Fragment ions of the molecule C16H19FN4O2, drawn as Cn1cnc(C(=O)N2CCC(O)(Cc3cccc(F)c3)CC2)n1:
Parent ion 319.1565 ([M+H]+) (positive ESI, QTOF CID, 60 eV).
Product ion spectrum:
160.0686=26; 159.0608=30; 147.0603=42; 146.0532=60; 133.0453=26; 127.0550=43; 110.0355=999; 109.0452=166; 83.0254=126
Collision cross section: 175.2
